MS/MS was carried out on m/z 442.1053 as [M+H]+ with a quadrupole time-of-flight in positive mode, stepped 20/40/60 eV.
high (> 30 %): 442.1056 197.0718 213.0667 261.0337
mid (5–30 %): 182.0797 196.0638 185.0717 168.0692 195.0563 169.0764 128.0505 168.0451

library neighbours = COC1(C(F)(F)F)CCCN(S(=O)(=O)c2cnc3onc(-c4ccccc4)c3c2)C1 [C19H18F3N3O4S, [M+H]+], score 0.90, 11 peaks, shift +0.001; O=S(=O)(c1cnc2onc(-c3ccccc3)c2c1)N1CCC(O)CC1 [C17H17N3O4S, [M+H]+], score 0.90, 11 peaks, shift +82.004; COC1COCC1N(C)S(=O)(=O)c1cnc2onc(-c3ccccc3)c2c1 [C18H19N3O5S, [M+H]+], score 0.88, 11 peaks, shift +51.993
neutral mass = 441.0970
formula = C19H18F3N3O4S
fragments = 182.0797 C7H11F3NO+, 169.0764 C11H9N2+
groups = alcohol; sulfonamide; benzene ring; pyridine; piperidine; trifluoromethyl
smiles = O=S(=O)(c1cnc2onc(-c3ccccc3)c2c1)N1CCC(C(O)C(F)(F)F)CC1
